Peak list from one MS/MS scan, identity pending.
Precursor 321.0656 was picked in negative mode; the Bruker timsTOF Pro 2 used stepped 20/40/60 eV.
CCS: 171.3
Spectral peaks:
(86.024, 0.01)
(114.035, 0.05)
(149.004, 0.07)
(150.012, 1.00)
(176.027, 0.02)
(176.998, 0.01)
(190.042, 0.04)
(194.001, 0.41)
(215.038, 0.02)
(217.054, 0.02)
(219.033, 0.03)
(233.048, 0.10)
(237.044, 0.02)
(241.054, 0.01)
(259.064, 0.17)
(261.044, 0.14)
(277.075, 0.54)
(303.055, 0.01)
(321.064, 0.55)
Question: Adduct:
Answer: [M-H]-
Question: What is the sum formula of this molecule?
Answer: C15H15ClN2O4
Question: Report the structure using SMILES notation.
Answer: O=C(O)CC1CN(C(=O)c2cc3cc(Cl)ccc3[nH]2)CCO1
